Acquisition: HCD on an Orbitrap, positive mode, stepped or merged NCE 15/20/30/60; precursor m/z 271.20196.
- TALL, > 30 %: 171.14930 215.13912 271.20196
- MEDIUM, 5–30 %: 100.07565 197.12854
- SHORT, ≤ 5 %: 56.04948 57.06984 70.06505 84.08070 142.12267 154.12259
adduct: [M+H]+
formula: C14H26N2O3
precursor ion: C14H27N2O3+
smiles: CC(C)(C)OC(=O)N1CC(CCN2CCOCC2)C1
